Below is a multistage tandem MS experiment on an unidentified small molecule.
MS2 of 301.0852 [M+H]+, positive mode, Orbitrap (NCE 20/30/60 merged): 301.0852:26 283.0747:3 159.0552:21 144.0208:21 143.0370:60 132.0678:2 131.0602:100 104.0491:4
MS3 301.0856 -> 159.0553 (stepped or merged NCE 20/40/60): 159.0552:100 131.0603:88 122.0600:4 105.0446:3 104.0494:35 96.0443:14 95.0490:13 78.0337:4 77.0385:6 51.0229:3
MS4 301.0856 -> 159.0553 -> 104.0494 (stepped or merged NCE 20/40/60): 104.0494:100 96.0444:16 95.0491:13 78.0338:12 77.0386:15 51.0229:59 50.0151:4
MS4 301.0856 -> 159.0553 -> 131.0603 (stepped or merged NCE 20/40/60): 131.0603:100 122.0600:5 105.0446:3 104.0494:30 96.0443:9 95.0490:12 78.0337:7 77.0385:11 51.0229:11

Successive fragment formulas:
C15H14ClN4O+ -(C6H7ClN2)-> C9H7N2O+ -(C2HNO)-> C7H6N+
C15H14ClN4O+ -(C6H7ClN2)-> C9H7N2O+ -(CO)-> C8H7N2+
formula	C15H13ClN4O
smiles	c1cc(Cl)cc(CNC(=O)Cc2c[nH]c3ncccc23)n1
